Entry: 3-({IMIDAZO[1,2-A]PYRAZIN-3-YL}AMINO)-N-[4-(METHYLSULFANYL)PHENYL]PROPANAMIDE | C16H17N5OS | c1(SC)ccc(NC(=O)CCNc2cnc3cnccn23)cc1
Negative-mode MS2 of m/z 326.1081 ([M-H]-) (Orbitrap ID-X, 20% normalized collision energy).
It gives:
123.014  7; 138.037  100; 180.048  11; 213.069  3; 326.107  12
